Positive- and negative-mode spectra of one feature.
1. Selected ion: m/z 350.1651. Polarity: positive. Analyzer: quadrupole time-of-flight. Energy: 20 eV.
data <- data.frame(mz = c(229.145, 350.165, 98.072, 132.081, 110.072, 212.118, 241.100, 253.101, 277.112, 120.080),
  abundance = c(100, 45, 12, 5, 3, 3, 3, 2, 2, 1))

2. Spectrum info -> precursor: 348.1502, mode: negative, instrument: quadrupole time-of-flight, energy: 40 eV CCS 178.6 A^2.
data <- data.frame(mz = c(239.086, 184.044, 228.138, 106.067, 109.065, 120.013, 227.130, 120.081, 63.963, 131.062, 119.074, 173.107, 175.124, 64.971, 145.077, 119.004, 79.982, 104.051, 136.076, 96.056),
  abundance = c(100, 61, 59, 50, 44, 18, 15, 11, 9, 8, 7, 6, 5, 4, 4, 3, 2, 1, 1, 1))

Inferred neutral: 349.1578 from 350.1651 as [M+H]+; 349.1575 from 348.1502 as [M-H]-
Formula: C16H23N5O2S
Fragments: from the [M+H]+ precursor, 229.145 C13H17N4+; 132.081 C9H10N+; 110.072 C5H8N3+; 98.072 C4H8N3+
Smiles: c1(CNc2ccc(C)c(S(=O)(=O)NC3CC3)c2C)n[nH]c(CC)n1
